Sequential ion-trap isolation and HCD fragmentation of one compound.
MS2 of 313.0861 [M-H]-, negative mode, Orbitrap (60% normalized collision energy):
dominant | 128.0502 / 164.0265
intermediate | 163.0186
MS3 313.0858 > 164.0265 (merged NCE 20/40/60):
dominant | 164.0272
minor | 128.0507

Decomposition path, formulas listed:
C16H14ClN4O- -(C7H7N3O)-> C9H7ClN-
What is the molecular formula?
C16H15ClN4O
Give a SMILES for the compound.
Cc1cc(Cl)cc2cc(C(=O)N3Cc4cnn(C)c4C3)[nH]c12
